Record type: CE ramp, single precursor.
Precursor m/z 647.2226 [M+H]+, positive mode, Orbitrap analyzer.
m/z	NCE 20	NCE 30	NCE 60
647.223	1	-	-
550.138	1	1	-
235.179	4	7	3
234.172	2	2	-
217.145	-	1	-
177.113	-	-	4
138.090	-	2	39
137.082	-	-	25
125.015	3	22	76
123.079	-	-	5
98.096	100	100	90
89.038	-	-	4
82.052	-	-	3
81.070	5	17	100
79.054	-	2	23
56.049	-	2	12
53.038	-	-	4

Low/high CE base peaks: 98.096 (C6H12N+) / 81.070 (C6H9+).
1. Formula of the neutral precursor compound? C30H39ClN6O4S2
2. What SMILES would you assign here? CNc1nccc(CN(C2CCC(N)CC2)S(=O)(=O)c2ccc(S(=O)(=O)N(Cc3ccc(Cl)cc3)C3CCCC3)cc2)n1
3. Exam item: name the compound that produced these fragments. Deltasonamide 2
